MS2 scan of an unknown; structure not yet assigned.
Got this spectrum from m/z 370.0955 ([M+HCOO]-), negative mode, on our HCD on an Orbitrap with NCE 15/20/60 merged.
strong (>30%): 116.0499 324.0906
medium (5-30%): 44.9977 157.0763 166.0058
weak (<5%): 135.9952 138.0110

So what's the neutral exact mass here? 325.0982. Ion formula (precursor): C19H17ClN3O3-. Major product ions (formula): 324.0906 C18H15ClN3O-, 166.0058 C8H5ClNO-, 157.0763 C10H9N2-, 116.0499 C8H6N-. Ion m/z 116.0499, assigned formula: C8H6N-. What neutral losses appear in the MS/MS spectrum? CH2O2 (formic acid from the adduct) to 324.0906. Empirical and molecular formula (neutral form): C18H16ClN3O. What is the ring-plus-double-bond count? 12. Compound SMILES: Cc1cc(C(=O)NCc2ccc(Cl)cc2)n(-c2ccccc2)n1. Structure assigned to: N-[(4-CHLOROPHENYL)METHYL]-3-METHYL-1-PHENYL-1H-PYRAZOLE-5-CARBOXAMIDE.
